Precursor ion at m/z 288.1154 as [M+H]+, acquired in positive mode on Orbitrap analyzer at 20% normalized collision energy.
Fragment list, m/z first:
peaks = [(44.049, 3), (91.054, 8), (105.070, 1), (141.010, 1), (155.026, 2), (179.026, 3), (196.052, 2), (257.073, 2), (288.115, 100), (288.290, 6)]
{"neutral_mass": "287.1077", "precursor_ion": "C17H19ClNO+", "fragments": "91.054 C7H7+", "diagnostic_ions": "91.054 = benzyl/tropylium", "formula": "C17H18ClNO", "rdbe": "9", "class": "Organoheterocyclic compounds / Benzazepines", "groups": "phenol; tertiary amine; benzene ring; aryl chloride", "smiles": "CN1CCc2cc(Cl)c(O)cc2C(c2ccccc2)C1", "name": "UNII-UGT5535REQ"}
